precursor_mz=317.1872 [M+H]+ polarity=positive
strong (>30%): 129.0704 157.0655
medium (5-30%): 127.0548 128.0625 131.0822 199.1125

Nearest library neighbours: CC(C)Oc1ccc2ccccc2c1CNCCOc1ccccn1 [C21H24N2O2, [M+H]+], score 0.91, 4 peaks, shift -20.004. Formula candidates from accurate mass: C18H24N2O3 (+3.9 ppm), C18H24F4 (-4.7 ppm), C15H26ClFN4 (-9.7 ppm); 26 CHNOPSFCl formulas within 10 ppm. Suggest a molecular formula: C18H24N2O3. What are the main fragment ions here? 199.1125 C14H15O+, 157.0655 C11H9O+, 131.0822 C5H11N2O2+, 129.0704 C10H9+, 128.0625 C10H8+, 127.0548 C10H7+. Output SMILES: CC(O)CNC(=O)NCc1c(OC(C)C)ccc2ccccc12. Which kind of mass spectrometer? Bruker timsTOF Pro 2. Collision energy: stepped 20/40/60 eV. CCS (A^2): 175.1.
